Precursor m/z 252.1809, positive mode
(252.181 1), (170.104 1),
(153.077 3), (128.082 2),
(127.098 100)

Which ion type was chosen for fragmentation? [M+H]+
What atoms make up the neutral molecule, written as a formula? C12H21N5O
Fragment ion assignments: 127.098 C5H11N4+
What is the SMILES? CCc1n[nH]c(CNC(=O)NC2(C)CCCC2)n1
MS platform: Orbitrap ID-X
Collision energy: NCE 15
